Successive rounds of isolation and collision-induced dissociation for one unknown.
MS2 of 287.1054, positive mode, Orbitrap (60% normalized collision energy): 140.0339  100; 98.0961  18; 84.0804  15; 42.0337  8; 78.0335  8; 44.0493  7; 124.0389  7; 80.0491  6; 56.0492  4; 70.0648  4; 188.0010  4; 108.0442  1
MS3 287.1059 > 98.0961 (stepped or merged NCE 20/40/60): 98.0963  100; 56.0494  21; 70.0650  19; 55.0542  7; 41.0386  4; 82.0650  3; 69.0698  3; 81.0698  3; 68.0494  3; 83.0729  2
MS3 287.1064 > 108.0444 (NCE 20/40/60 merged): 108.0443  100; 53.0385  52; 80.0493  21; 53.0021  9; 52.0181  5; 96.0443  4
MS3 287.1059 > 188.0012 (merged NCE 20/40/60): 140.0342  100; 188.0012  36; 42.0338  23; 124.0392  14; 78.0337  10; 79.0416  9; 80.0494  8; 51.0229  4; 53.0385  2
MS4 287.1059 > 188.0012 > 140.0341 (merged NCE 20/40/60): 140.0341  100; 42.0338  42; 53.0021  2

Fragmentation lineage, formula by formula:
C12H19N2O4S+ -(C6H7NO4S)-> C6H12N+
C12H19N2O4S+ -(C6H13NO3S)-> C6H6NO+
C12H19N2O4S+ -(C6H13N)-> C6H6NO4S+ -(OS)-> C6H6NO3+
adduct	[M+H]+
formula	C12H18N2O4S
name	1-METHYL-4-[(3-METHYLPIPERIDIN-1-YL)SULFONYL]-1H-PYRROLE-2-CARBOXYLIC ACID
smiles	C1C(C)CCCN1S(=O)(=O)c1cc(C(=O)O)n(C)c1
